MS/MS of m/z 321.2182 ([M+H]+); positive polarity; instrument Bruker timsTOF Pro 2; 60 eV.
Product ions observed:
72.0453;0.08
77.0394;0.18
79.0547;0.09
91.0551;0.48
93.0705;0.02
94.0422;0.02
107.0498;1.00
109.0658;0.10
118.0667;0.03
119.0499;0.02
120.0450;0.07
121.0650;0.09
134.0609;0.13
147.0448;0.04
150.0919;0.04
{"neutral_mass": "320.2100", "formula": "C18H28N2O3", "diagnostic_ions": "91.0551 = benzyl/tropylium, 77.0394 = phenyl", "smiles": "CCCC1(CO)CCN(Cc2ccccc2OCC(=O)NC)C1", "name": "2-(2-{[3-(hydroxymethyl)-3-propylpyrrolidin-1-yl]methyl}phenoxy)-N-methylacetamide"}
